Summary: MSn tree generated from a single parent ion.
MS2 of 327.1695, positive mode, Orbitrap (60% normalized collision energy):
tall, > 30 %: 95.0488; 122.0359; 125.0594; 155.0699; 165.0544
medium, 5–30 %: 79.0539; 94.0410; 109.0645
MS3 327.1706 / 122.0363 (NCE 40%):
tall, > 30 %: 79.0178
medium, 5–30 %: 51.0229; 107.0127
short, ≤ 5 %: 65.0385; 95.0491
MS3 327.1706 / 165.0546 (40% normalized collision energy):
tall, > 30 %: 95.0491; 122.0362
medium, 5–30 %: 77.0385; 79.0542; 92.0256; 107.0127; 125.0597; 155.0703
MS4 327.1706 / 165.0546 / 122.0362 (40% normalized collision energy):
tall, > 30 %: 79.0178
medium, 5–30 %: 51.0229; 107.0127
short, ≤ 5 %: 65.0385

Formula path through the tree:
C19H23N2O3+, minus C12H17N2O gives C7H6O2+
C19H23N2O3+, minus C10H14N2 gives C9H9O3+, minus C2H3O gives C7H6O2+
Question: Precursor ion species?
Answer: [M+H]+
Question: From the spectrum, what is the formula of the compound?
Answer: C19H22N2O3
Question: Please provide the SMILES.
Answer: COc1cc(OC)cc(C(=O)N2CCC(Nc3ccccc3)C2)c1
